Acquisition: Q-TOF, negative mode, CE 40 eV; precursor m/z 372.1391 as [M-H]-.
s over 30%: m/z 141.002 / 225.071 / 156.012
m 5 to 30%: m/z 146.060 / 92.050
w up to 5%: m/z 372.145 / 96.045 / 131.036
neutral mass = 373.1460
precursor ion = C19H22N3O3S-
formula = C19H23N3O3S
smiles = C(CC(=O)Nc1ccccc1)N1CCN(S(=O)(=O)c2ccccc2)CC1
name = 3-[4-(benzenesulfonyl)piperazin-1-yl]-N-phenylpropanamide
